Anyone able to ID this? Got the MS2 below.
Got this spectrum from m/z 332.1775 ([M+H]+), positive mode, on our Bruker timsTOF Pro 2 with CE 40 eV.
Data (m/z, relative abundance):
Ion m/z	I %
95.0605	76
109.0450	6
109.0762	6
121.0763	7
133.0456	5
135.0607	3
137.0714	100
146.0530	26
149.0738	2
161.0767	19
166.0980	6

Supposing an [M+H]+ ion, M works out to 332.1775 - 1.0073 = 331.1702 Da.
Mass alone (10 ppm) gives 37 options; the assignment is C18H22FN3O2, error +1.9 ppm, RDBE 9.
Fragment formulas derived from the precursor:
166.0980 C8H12N3O+, loss of C10H11FO
161.0767 C11H10F+, loss of C7H13N3O2
146.0530 C10H7F+, loss of C8H16N3O2
137.0714 C7H9N2O+, loss of C11H14FNO
133.0456 C9H6F+, loss of C9H17N3O2
121.0763 C7H9N2+, loss of C11H14FNO2
109.0762 C6H9N2+, loss of C12H14FNO2
109.0450 C7H6F+, loss of C11H17N3O2; fluorobenzyl
95.0605 C5H7N2+, loss of C13H16FNO2
Interpreted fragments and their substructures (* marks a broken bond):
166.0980 *CNC(=O)CCc1ccnn1C
137.0714 *C(=O)CCc1ccnn1C
109.0762 *CCc1ccnn1C
109.0450 *C(*)c1ccc(F)cc1
Identified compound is N-{[(2R,3S)-2-(4-fluorophenyl)oxolan-3-yl]methyl}-3-(1-methyl-1H-pyrazol-5-yl)propanamide; C18H22FN3O2; n1ccc(CCC(=O)NCC2CCOC2c2ccc(F)cc2)n1C
